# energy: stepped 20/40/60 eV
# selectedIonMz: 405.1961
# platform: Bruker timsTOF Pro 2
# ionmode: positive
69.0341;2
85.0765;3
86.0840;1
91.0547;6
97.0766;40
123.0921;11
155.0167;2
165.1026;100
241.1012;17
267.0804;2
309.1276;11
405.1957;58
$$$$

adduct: [M+H]+
formula: C20H28N4O3S
smiles: C(C(=O)N1CCN(S(=O)(=O)c2ccc(C)cc2)CC1)C(C)n1nc(C)cc1C
